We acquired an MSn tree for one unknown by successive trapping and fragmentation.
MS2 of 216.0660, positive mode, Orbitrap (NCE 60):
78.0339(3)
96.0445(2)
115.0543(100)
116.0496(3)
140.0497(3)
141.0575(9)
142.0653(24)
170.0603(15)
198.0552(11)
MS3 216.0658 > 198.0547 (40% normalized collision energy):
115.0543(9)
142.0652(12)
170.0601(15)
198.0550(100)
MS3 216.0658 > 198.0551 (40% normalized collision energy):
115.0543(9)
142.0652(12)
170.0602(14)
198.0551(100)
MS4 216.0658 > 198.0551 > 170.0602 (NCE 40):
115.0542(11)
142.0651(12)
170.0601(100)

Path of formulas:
C12H10NO3+ -(H2O)-> C12H8NO2+ -(CO)-> C11H8NO+
Adduct	[M+H]+
Formula	C12H9NO3
Smiles	O=C(O)c1ncccc1Oc1ccccc1
